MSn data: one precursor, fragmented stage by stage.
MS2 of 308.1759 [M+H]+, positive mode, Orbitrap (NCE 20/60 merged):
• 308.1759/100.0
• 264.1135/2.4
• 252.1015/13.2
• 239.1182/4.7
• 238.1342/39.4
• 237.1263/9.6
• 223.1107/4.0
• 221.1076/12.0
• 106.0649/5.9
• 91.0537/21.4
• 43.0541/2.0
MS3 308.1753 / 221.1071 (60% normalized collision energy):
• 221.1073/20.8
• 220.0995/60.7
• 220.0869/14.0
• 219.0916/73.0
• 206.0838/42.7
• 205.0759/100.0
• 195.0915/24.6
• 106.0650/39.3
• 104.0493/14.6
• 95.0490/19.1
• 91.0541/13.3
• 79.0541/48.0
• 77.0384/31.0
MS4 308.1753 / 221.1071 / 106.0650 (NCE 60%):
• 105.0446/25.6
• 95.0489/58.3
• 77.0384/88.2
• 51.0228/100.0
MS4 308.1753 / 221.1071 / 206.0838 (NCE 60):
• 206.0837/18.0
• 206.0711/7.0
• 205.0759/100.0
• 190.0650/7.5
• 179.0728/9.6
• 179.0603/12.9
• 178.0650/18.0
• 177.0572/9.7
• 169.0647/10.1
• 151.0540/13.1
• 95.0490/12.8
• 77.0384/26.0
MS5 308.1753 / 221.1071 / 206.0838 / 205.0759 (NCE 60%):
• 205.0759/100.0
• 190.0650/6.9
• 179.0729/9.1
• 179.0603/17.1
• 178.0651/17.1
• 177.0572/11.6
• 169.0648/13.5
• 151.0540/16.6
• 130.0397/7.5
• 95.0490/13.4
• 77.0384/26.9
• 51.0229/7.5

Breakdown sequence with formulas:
C19H22N3O+, minus C4H9NO gives C15H13N2+, minus C8H5N gives C7H8N+
C19H22N3O+, minus C4H9NO gives C15H13N2+, minus CH3 gives C14H10N2+, minus H gives C14H9N2+
{"formula": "C19H21N3O", "name": "N-[2-METHYL-5-(6-METHYL-1H-1,3-BENZODIAZOL-2-YL)PHENYL]BUTANAMIDE", "smiles": "CCCC(=O)Nc1cc(-c2nc3ccc(C)cc3[nH]2)ccc1C"}
